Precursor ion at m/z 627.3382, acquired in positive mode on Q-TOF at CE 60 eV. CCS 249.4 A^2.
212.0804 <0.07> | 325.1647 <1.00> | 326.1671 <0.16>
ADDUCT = [2M+Na]+
FORMULA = C16H22N4O2
SMILES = COC1CC(C(=O)NCc2cn3c(C)cccc3n2)N(C)C1
NAME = (2S,4S)-4-methoxy-1-methyl-N-({5-methylimidazo[1,2-a]pyridin-2-yl}methyl)pyrrolidine-2-carboxamide
